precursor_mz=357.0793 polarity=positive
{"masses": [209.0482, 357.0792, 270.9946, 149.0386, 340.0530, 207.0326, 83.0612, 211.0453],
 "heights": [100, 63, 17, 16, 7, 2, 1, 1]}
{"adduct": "[M+H]+", "neutral_mass": "356.0710", "candidate_formulas": "C14H15Cl2FN6 (+0.3 ppm), C14H17ClN4O3S (+2.9 ppm), C10H21N4O4PS2 (-6.1 ppm), C16H18Cl2N2O3 (+7.2 ppm), C9H11F3N6O6 (+7.9 ppm); 142 CHNOPSFCl formulas within 10 ppm", "formula": "C14H17ClN4O3S", "fragments": "340.0530 C14H15ClN3O3S+, 270.9946 C10H8ClN2O3S+, 209.0482 C10H10ClN2O+", "neutral_losses": "H3N (ammonia) to 340.0530", "rdbe": "8", "groups": "methoxy, primary amine, sulfonamide, benzene ring, pyrrolidine, pyrazole, aryl chloride", "smiles": "COc1ccc(Cl)cc1-n1cc(S(=O)(=O)N2CCC(N)C2)cn1", "name": "(3R)-1-{[1-(5-chloro-2-methoxyphenyl)-1H-pyrazol-4-yl]sulfonyl}pyrrolidin-3-amine", "instrument": "Bruker timsTOF Pro 2", "collision_energy": "20 eV", "ccs": "190.6"}
